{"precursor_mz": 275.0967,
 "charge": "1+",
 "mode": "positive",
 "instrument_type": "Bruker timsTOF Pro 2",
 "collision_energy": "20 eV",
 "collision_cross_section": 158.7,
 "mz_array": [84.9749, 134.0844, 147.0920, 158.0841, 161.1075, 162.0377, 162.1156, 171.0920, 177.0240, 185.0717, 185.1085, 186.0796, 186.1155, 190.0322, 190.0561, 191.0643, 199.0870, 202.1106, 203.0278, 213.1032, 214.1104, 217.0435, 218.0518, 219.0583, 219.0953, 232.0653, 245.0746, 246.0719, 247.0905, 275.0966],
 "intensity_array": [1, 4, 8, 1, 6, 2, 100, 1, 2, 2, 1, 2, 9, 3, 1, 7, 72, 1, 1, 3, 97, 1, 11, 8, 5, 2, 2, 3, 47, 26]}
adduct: [M+H]+
neutral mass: 274.0888
formula: C13H14N4OS
rdbe: 9
smiles: CCN1CCN(C(=O)c2csnn2)c2ccccc21
